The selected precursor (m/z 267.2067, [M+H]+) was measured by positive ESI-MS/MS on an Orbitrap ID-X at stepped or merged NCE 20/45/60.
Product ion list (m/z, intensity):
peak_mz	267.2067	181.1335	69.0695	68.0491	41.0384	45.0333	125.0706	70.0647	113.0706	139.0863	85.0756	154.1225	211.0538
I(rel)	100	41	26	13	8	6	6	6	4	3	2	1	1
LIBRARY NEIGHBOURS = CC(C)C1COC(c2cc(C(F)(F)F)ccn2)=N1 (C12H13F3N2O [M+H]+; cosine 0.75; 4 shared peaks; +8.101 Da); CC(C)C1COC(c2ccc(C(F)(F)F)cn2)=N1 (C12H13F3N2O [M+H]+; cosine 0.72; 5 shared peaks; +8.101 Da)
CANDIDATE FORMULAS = C15H26N2O2 (0.0 ppm), C8H26N8S (-2.6 ppm), C10H27ClN6 (+3.2 ppm), C12H27FN2O3 (-4.3 ppm)
FORMULA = C15H26N2O2
RDBE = 4
SMILES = CC(C)C1COC(C(C)(C)C2=NC(C(C)C)CO2)=N1
